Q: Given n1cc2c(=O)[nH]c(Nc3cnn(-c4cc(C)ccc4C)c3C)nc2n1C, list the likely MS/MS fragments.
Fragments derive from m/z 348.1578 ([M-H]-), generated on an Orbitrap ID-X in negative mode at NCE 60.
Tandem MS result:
* 41.0140 -> 34
* 41.9981 -> 7
* 79.0296 -> 8
* 121.0512 -> 11
* 163.0617 -> 21
* 164.0571 -> 100
* 171.0918 -> 10
* 183.0795 -> 26
* 184.0877 -> 6
